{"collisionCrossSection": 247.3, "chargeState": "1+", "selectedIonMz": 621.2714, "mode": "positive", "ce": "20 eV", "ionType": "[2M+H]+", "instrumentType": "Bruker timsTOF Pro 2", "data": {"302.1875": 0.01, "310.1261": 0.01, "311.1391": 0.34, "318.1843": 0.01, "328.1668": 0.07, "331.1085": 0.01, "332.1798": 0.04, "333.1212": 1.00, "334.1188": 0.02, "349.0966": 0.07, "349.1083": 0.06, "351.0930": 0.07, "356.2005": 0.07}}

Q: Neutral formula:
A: C18H18N2O3
Q: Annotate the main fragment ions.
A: 311.1391 C18H19N2O3+
